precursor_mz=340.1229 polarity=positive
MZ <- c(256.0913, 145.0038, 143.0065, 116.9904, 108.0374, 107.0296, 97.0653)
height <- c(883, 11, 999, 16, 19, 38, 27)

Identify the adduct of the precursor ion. [M+H]+. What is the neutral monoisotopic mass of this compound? 339.1150. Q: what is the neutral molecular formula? C16H19ClFN3O2. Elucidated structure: Cc1noc(C(NCc2ccc(F)c(Cl)c2)C2CCOCC2)n1. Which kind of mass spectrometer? Bruker timsTOF Pro 2. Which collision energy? 20/40/60 eV combined. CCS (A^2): 174.8.
